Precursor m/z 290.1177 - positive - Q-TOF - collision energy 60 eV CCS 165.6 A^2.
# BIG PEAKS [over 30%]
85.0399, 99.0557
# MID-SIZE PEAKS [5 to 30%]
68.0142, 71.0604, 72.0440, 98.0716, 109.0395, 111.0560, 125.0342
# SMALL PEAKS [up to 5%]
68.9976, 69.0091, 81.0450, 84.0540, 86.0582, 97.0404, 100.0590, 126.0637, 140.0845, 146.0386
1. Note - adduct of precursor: [M+H]+
2. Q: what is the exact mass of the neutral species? 289.1096
3. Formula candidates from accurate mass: C14H18F3NS (-2.7 ppm), C11H19N3O4S (+2.8 ppm), C13H21Cl2N3 (-2.9 ppm), C15H11N7 (+9.8 ppm); 33 CHNOPSFCl formulas within 10 ppm
4. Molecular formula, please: C11H19N3O4S
5. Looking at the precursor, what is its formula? C11H20N3O4S+
6. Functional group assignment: amide; sulfonamide
7. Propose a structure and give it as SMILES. CCCCS(=O)(=O)N(C)CC(=O)Nc1cc(C)on1
8. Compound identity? N-(5-methyl-1,2-oxazol-3-yl)-2-(N-methylbutane-1-sulfonamido)acetamide
